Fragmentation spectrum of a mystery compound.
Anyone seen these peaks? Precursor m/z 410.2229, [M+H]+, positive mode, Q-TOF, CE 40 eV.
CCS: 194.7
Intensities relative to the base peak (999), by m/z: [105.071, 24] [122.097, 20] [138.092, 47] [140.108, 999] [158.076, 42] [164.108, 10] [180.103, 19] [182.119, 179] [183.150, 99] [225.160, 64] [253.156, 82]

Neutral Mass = 409.2148
Precursor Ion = C19H32N5O3S+
Formula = C19H31N5O3S
Rdbe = 7
Groups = amide; piperidine
Smiles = CC(=O)N1CCC(CCC(=O)N(C)CC(=O)Nc2nnc(CC(C)C)s2)CC1
